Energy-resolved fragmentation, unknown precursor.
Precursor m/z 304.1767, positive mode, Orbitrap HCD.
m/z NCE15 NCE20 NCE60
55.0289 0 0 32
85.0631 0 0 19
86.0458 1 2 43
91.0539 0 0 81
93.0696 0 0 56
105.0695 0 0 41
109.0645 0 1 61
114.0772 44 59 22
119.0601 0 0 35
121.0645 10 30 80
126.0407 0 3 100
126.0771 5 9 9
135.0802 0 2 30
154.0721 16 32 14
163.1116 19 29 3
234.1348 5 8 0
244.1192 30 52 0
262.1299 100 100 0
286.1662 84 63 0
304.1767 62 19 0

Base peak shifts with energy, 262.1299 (C12H16N5O2+) first, then 126.0407 (C3H4N5O+) at the top of the ramp.
{"adduct": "[M+H]+", "fragments": "286.1662 C15H20N5O+, 262.1299 C12H16N5O2+, 244.1192 C12H14N5O+, 163.1116 C11H15O+, 154.0721 C5H8N5O+, 135.0802 C9H11O+, 126.0407 C3H4N5O+, 121.0645 C8H9O+", "formula": "C15H21N5O2", "smiles": "CCn1nnc(NC(=O)COc2cc(C)ccc2C(C)C)n1"}
